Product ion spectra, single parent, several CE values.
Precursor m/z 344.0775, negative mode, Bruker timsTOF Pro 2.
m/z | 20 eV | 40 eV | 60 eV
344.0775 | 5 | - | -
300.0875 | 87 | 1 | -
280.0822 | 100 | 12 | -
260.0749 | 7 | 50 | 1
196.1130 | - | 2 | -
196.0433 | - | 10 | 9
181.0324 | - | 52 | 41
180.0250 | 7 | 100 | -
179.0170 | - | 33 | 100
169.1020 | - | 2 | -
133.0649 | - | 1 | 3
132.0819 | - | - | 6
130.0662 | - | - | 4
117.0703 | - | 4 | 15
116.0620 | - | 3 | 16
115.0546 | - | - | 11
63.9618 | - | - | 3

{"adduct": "[M-H]-", "formula": "C15H17F2NO4S", "name": "1-(2,3-dihydro-1H-indene-5-sulfonyl)-4,4-difluoropiperidine-3-carboxylic acid", "smiles": "O=C(O)C1CN(S(=O)(=O)c2ccc3c(c2)CCC3)CCC1(F)F"}
